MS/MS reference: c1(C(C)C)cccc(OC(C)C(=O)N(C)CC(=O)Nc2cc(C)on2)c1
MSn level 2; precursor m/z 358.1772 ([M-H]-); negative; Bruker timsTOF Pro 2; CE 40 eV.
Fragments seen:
{"mass": [97.0406, 119.0506, 120.0579, 135.0816, 148.1135, 166.0623, 168.0781],
 "rel": [10, 14, 14, 100, 3, 2, 4]}
CCS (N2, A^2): 189.8
